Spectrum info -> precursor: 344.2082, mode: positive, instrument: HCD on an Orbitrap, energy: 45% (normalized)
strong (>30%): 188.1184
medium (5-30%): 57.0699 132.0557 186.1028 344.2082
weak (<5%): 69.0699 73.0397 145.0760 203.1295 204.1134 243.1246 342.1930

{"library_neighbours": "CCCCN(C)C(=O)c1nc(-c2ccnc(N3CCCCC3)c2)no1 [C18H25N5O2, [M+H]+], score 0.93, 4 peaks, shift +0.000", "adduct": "[M+H]+", "formula": "C18H25N5O2", "smiles": "CC(C)(C)C(=O)NCc1nc(-c2ccc(N3CCCCC3)nc2)no1"}
